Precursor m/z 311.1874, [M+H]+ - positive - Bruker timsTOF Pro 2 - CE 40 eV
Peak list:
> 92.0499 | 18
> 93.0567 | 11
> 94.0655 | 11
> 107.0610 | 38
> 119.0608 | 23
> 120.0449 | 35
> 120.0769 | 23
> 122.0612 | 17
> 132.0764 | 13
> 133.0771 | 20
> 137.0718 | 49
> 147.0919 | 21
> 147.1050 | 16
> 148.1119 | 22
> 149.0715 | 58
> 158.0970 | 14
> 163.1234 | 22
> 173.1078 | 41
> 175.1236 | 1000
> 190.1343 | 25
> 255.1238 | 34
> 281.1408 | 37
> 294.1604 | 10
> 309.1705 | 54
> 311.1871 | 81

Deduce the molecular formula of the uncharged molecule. C18H22N4O. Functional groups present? amide; aniline nitrogen; pyridine; piperidine. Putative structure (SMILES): Cc1ccc(C(=O)NCc2ccc(N3CCCCC3)nc2)cn1. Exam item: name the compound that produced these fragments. 6-methyl-N-{[6-(piperidin-1-yl)pyridin-3-yl]methyl}pyridine-3-carboxamide.
